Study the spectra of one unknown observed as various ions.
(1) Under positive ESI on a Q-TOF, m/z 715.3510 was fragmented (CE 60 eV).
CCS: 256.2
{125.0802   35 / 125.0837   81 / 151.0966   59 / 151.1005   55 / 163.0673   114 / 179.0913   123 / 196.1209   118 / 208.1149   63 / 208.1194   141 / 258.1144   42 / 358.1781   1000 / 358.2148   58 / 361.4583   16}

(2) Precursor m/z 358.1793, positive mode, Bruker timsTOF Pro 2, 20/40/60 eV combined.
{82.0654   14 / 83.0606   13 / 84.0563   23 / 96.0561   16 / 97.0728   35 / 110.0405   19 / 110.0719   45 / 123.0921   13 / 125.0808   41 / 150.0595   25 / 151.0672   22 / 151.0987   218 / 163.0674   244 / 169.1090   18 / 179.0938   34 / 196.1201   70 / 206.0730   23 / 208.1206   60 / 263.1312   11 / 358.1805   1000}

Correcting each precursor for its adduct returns 357.1719 from 715.3510 as [2M+H]+, 357.1720 from 358.1793 as [M+H]+.
Formula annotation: C17H20FN7O. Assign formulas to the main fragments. from the [2M+H]+ precursor, 358.1781 C17H21FN7O+; 208.1194 C9H14N5O+; 151.0966 C7H11N4+. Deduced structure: Cc1nnc2n1CC(C(=O)NCCc1nc3cc(F)ccc3[nH]1)N(C)C2.
